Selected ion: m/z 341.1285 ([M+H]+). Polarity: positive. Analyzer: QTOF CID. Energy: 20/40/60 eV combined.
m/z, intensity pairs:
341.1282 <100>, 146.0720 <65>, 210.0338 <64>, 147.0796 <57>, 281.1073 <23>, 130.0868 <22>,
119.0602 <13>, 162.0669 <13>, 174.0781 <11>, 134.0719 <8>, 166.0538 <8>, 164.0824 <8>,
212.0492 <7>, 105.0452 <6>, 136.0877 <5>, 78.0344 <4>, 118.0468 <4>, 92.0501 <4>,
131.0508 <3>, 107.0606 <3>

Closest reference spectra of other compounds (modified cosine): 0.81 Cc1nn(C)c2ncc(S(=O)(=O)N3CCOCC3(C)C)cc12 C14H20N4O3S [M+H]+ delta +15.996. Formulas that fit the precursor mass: C12H14F2N8O2 (+1.3 ppm), C11H21FN4O5S (-1.3 ppm), C14H20N4O4S (+2.1 ppm), C21H21ClO2 (-5.2 ppm); 72 CHNOPSFCl formulas within 10 ppm. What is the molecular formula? C14H20N4O4S. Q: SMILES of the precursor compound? CCCN(CC(=O)OC)S(=O)(=O)c1cnc2c(c1)c(C)nn2C.
